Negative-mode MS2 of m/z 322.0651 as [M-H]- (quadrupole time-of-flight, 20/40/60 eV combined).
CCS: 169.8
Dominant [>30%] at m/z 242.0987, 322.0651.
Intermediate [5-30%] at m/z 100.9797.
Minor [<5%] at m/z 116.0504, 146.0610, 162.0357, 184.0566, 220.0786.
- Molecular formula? C16H15ClFNO3
- Tentative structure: O=C(NC1(c2cccc(F)c2)CCOCC1)c1ccoc1Cl
- Putative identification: 2-chloro-N-[4-(3-fluorophenyl)oxan-4-yl]furan-3-carboxamide
